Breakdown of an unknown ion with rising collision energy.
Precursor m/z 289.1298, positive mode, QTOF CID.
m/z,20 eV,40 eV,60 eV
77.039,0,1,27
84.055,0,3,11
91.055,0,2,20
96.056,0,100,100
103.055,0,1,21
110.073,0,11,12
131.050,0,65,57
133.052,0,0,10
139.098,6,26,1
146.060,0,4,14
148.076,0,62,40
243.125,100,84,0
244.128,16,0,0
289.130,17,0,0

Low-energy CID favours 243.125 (C13H15N4O+), whereas high-energy CID favours 96.056 (C4H6N3+).
{"adduct": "[M+H]+", "formula": "C14H16N4O3", "smiles": "Cc1n[nH]c(CN2CCOc3ccccc3C2C(=O)O)n1"}
